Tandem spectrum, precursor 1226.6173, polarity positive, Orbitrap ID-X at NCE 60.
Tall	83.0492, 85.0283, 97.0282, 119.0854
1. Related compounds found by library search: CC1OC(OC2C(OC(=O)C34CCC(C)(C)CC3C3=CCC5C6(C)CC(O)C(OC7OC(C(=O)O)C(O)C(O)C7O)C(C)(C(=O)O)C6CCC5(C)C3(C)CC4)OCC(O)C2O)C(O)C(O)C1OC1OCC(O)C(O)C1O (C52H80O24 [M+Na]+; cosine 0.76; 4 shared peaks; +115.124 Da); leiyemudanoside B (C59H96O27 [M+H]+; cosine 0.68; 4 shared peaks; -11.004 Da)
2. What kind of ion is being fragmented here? [M+NH4]+
3. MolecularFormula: C57H92O27
4. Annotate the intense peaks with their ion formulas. 97.0282 C5H5O2+, 85.0283 C4H5O2+
5. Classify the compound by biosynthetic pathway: Terpenoids; Triterpenoids; Oleanane triterpenoids
6. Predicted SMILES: CC1OC(OC2C(OC(=O)C34CCC(C)(C)CC3C3=CCC5C6(C)CC(O)C(OC7OC(CO)C(O)C(O)C7O)C(C)(CO)C6C(O)CC5(C)C3(C)CC4)OCC(O)C2O)C(O)C(O)C1OC1OCC(O)C(OC2OCC(O)(CO)C2O)C1O
7. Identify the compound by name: Butyroside A
8. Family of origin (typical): Sapotaceae
